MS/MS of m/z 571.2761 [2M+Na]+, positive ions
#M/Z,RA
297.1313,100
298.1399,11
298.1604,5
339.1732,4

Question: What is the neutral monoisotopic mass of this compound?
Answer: 274.1430
Question: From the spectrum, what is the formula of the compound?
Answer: C14H18N4O2
Question: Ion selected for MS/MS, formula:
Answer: C28H36N8NaO4+
Question: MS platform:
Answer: Bruker timsTOF Pro 2
Question: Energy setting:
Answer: 20 eV
Question: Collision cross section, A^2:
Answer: 236.5
